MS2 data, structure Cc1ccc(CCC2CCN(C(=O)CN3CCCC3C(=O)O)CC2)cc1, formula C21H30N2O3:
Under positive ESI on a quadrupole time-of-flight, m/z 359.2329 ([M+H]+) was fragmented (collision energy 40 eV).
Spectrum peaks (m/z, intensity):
>30%	100.076 [C5H10NO+] / 128.071 [C6H10NO2+]
5-30%	82.066 [C5H8N+] / 84.081 [C5H10N+] / 204.175 [C14H22N+] / 313.228 [C20H29N2O+]
<5%	70.066 [C4H8N+]
Ion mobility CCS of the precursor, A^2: 200.1
